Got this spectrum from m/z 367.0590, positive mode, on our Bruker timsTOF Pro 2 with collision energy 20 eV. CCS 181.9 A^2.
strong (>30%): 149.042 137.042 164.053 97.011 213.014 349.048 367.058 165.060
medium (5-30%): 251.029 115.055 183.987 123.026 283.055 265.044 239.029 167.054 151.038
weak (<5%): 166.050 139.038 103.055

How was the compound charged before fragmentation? [M+H]+. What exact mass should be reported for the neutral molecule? 366.0508. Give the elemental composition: C16H15FN2O3S2. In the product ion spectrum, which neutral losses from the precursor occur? H2O (water) to 349.048. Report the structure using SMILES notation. c1(C2CN(S(=O)(=O)c3ccc(F)cc3C#N)CC2CO)ccsc1. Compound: 5-fluoro-2-{[3-(hydroxymethyl)-4-(thiophen-3-yl)pyrrolidin-1-yl]sulfonyl}benzonitrile.
